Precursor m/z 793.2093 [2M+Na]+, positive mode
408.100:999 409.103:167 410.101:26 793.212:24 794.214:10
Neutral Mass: 385.1096
Formula: C19H19N3O4S
Precursor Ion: C38H38N6NaO8S2+
Instrument: Bruker timsTOF Pro 2
Collision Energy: 20 eV
Ccs: 279.9
